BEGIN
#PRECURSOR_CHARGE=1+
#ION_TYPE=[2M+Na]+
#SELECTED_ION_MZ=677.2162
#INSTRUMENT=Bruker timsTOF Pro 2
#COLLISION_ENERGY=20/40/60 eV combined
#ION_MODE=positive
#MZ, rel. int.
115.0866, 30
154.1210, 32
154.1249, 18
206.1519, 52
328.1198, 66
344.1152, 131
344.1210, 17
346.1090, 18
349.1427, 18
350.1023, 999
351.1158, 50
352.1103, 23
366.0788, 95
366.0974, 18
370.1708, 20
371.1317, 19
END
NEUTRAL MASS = 327.1132
FORMULA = C16H14FN5O2
GROUPS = amide; benzene ring; aryl fluoride
SMILES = O=C(Cn1cnnn1)NCc1ccccc1Oc1ccccc1F
